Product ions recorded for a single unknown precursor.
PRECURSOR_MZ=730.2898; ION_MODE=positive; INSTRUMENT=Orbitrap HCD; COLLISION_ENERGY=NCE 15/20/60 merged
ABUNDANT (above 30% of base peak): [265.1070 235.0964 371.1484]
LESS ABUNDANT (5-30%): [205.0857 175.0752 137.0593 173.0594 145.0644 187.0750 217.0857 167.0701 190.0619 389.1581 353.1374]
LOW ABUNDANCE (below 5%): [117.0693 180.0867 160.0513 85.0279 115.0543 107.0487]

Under [M+NH4]+, neutral M equals 730.2898 - 18.0338 = 712.2560 Da.
Within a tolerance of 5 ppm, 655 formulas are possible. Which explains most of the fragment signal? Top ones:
C33H47Cl2N4O7P 0.0 ppm, 100%
C30H44N6O10S2 -0.1 ppm, 100%
C41H36F4N2O5 -0.1 ppm, 100%
C39H33FN8O5 +0.3 ppm, 100%
C33H44O17 -2.6 ppm, 100%
Tied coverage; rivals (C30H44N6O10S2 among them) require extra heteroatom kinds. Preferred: C33H44O17, -2.6 ppm, RDBE 12.
Fragment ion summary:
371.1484 C21H23O6+, loss of C12H25NO11
265.1070 C14H17O5+, loss of C19H31NO12
235.0964 C13H15O4+, loss of C20H33NO13
205.0857 C12H13O3+, loss of C21H35NO14
175.0752 C11H11O2+, loss of C22H37NO15
Matched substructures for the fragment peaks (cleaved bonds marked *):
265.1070 *Oc1c(OC)cc(C2OCC3C(*)OCC23)cc1OC
235.0964 *Oc1ccc(C2OCC3C(*)OCC23)cc1OC
Thus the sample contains (+)-Medioresinol Di-O- (C33H44O17), drawn as COc1cc(C2OCC3C(c4cc(OC)c(OC5OC(CO)C(O)C(O)C5O)c(OC)c4)OCC23)ccc1OC1OC(CO)C(O)C(O)C1O.
Biosynthetic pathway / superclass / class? Shikimates and Phenylpropanoids / Lignans
It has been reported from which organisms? Eleutherococcus senticosus
